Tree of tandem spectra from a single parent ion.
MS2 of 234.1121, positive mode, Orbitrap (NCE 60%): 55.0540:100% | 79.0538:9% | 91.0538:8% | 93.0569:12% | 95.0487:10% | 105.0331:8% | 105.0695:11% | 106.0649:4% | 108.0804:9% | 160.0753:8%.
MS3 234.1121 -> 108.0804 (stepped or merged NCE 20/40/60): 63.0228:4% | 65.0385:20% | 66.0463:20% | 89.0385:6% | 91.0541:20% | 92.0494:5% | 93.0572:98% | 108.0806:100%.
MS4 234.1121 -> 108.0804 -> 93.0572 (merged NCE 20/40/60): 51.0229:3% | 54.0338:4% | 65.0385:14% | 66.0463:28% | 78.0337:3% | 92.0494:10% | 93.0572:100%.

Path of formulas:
C13H16NO3+ -(C6H6O3)-> C7H10N+ -(CH3)-> C6H7N+
{"adduct": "[M+H]+", "formula": "C13H15NO3", "smiles": "Cc1ccc(C(=O)O)cc1NC(=O)C1CCC1"}
